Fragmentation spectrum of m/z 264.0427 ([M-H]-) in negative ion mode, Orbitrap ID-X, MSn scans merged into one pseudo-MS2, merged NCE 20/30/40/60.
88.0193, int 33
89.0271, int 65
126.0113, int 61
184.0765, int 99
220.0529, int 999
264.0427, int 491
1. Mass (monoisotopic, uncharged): 265.0506
2. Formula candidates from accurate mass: C13H12ClNO3 (-2.2 ppm), C6H9ClFN7O2 (+3.6 ppm), C6H12ClN7OS (-4.8 ppm); 16 CHNOPSFCl formulas within 5 ppm
3. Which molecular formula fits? C13H12ClNO3
4. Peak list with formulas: 220.0529 C12H11ClNO-; 184.0765 C12H10NO-; 126.0113 C6H5ClN-; 89.0271 C6H3N-; 88.0193 C6H2N-
5. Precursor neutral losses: CO2 (carbon dioxide) to 220.0529
6. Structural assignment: O=C(O)c1cc(Cl)cc(NC(=O)C2CC=CC2)c1
